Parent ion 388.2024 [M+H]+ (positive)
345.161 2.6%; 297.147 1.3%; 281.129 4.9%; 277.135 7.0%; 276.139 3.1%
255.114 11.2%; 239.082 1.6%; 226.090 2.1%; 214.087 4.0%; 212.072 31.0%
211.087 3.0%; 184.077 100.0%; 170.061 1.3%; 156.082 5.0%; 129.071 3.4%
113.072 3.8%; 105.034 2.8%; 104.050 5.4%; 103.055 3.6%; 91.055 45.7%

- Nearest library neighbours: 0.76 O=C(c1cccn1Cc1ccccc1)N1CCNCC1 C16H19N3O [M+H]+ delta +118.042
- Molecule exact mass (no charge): 387.1947
- What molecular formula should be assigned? C24H25N3O2
- Write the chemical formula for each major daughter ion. 281.129 C17H17N2O2+; 255.114 C15H15N2O2+; 214.087 C13H12NO2+; 212.072 C13H10NO2+; 184.077 C12H10NO+; 156.082 C11H10N+; 104.050 C7H6N+; 91.055 C7H7+
- Do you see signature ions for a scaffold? 91.055 = benzyl/tropylium
- Which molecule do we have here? 1-benzyl-4-(5-cyclopropyl-2-phenyl-1,3-oxazole-4-carbonyl)piperazine
- Report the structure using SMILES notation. O=C(c1nc(-c2ccccc2)oc1C1CC1)N1CCN(Cc2ccccc2)CC1
- Which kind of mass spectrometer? Bruker timsTOF Pro 2
- Energy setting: 40 eV
- Collision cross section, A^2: 205.6
